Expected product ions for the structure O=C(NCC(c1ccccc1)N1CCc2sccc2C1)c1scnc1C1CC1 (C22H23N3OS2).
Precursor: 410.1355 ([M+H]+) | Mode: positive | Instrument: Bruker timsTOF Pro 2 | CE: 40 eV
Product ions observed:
{mass=91.0551, height=5 / mass=97.0117, height=12 / mass=124.0222, height=38 / mass=152.0172, height=100 / mass=271.0908, height=6}
